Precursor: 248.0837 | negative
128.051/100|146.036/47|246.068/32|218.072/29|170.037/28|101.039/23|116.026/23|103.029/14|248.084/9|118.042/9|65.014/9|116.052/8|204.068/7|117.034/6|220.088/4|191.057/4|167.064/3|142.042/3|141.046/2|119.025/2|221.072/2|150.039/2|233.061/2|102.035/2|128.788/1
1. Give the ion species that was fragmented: [M-H]-
2. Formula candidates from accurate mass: C15H11N3O (+3.1 ppm), C13H16NO2P (-3.6 ppm), C7H15F4N3S (-5.2 ppm), C9H13F2N3O3 (-6.1 ppm); 14 CHNOPSFCl formulas within 10 ppm
3. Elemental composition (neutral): C15H11N3O
4. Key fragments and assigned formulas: 220.088 C14H10N3-; 170.037 C9H4N3O-; 146.036 C7H4N3O-; 118.042 C6H4N3-; 116.026 C6H2N3-; 101.039 C8H5-
5. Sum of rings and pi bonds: 12
6. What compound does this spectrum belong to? 2-(2-phenylethenyl)-3H,4H-pyrido[3,4-d]pyrimidin-4-one
7. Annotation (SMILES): O=c1[nH]c(C=Cc2ccccc2)nc2cnccc12
8. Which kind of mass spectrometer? Bruker timsTOF Pro 2
9. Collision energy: 60 eV
10. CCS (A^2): 159.7
